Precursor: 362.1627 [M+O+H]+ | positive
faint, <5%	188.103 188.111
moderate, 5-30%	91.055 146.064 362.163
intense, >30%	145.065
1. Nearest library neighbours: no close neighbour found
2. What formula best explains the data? C20H19N5O
3. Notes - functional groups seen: amide, benzene ring, pyridine
4. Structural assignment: O=C(c1cccc2c1CCC2)N1CCn2c(nnc2-c2cccnc2)C1
5. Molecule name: 3-[7-(2,3-dihydro-1H-indene-4-carbonyl)-5H,6H,7H,8H-[1,2,4]triazolo[4,3-a]pyrazin-3-yl]pyridine
6. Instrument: Bruker timsTOF Pro 2
7. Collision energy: 20 eV
